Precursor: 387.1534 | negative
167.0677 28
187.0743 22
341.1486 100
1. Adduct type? [M+HCOO]-
2. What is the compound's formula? C17H21F3N2O2
3. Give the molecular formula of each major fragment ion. 341.1486 C17H20F3N2O2-; 187.0743 C10H10F3-; 167.0677 C10H9F2-
4. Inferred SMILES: CC(C)(CNC(=O)C1CCNC(=O)C1)c1ccc(C(F)(F)F)cc1
5. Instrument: Bruker timsTOF Pro 2
6. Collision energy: 20/40/60 eV combined
7. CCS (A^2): 189.0
